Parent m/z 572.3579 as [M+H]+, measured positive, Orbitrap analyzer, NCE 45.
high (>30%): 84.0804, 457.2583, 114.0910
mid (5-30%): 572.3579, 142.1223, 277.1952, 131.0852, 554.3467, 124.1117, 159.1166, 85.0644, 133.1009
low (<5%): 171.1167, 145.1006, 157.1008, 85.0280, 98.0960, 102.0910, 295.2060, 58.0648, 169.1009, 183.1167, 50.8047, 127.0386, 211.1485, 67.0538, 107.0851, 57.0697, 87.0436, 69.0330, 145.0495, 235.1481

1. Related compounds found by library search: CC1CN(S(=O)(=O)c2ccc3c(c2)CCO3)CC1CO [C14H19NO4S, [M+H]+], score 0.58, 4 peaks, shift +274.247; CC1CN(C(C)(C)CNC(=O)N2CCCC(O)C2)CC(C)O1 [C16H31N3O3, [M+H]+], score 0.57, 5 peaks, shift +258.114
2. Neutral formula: C33H49NO7
3. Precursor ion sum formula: C33H50NO7+
4. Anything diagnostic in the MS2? 84.0804 = tetrahydropyridinium (piperidine type)
5. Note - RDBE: 10
6. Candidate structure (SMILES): Cc1c(C(C)C2NCC(C)CC2O)ccc2c1CC1C2CC=C2CC(OC3OC(CO)C(O)C(O)C3O)CCC21C
7. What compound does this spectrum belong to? Veratrosine
8. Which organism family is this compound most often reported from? Melanthiaceae
